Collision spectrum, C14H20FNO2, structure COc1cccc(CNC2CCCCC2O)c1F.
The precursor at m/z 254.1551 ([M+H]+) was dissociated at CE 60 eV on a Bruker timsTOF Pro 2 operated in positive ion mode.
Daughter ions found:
ABUNDANT [> 30 %]: m/z 83.0297 [C5H4F+] / 96.0376 [C6H5F+] / 109.0452 [C7H6F+]
LESS ABUNDANT [5–30 %]: m/z 77.0392 / 91.0546 [C7H7+] / 95.0297 [C6H4F+] / 105.0338 [C7H5O+] / 123.0246 [C7H4FO+] / 124.0324 [C7H5FO+] / 139.0561 [C8H8FO+]
LOW ABUNDANCE [≤ 5 %]: m/z 70.0215 / 89.0391 [C7H5+]
